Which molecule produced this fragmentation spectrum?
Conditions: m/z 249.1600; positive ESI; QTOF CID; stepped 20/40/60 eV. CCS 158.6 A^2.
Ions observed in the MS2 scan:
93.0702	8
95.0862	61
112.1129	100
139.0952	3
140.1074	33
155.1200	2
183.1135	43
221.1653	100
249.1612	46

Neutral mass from [M+H-CH3OH]+: 249.1600 + 31.0189 = 280.1789 Da.
Candidates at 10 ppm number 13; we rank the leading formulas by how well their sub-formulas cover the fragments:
C15H24N2O3 +0.9 ppm, 99%
C9H25N6O2P +4.6 ppm, 99%
C8H21FN8O2 +6.4 ppm, 99%
Tie-break: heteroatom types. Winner C15H24N2O3 (+0.9 ppm, RDBE 5); runner-up C9H25N6O2P needs more element kinds.
Reading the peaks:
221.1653 C13H21N2O+, loss of carbon monoxide (CO)
183.1135 C9H15N2O2+, loss of C5H6
140.1074 C8H14NO+, loss of C6H7NO
112.1129 C7H14N+, loss of C7H7NO2
95.0862 C7H11+, loss of C7H10N2O2
93.0702 C7H9+, loss of C7H12N2O2
Portions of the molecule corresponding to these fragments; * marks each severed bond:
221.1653 *C1(CNC(=O)NC2CC=CC2)CCCCC1
183.1135 *NC(=O)NCC1(C(*)=O)CCCCC1
112.1129 *NCC1(*)CCCCC1
95.0862 *CC1(*)CCCCC1
The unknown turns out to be methyl 1-({[(cyclopent-3-en-1-yl)carbamoyl]amino}methyl)cyclohexane-1-carboxylate; its formula is C15H24N2O3 and its SMILES is COC(=O)C1(CNC(=O)NC2CC=CC2)CCCCC1.
